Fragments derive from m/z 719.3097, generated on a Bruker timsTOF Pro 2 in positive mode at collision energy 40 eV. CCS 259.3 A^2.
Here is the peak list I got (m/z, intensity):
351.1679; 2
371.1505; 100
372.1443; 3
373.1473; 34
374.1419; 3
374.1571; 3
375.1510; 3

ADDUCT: [2M+Na]+
FORMULA: C19H25ClN2O2
